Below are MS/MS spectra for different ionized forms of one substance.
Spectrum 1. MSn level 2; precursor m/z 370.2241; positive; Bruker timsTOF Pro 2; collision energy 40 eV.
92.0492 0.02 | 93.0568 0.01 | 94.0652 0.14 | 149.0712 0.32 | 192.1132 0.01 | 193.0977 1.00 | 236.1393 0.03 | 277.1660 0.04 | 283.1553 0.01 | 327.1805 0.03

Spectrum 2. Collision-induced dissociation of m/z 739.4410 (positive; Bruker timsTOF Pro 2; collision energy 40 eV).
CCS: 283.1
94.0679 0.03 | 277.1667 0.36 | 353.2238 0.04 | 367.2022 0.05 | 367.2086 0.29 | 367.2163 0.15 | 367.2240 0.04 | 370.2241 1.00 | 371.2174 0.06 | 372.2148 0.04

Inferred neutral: 369.2168 from 370.2241 as [M+H]+; 369.2169 from 739.4410 as [2M+H]+
FORMULA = C20H27N5O2
FRAGMENTS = from the [2M+H]+ precursor, 370.2241 C20H28N5O2+, 277.1667 C14H21N4O2+
SMILES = Cn1nc(C(=O)N2CCN(Cc3cccnc3)CC2)c2c1C(C)OC(C)C2
